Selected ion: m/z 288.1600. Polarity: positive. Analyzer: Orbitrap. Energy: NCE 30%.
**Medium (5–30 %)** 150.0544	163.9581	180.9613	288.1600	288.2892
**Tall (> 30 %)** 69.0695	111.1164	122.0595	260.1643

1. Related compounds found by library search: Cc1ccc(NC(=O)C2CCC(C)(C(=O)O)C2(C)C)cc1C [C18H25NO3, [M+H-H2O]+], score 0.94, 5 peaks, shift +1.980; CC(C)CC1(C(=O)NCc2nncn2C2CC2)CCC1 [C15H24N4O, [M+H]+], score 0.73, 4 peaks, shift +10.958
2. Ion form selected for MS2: [M+H-H2O]+
3. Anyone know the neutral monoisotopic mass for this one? 305.1627
4. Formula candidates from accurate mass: C10H23N7O2S (-0.3 ppm), C14H24FNO5 (-1.8 ppm), C17H23NO4 (+1.9 ppm), C18H19N5 (-2.5 ppm), C15H28FNS2 (-4.7 ppm); 8 CHNOPSFCl formulas within 5 ppm
5. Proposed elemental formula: C17H23NO4
6. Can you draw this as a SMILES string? O=C(O)C1(C)CCC(C(=O)Nc2ccc(OC)cc2)C1(C)C
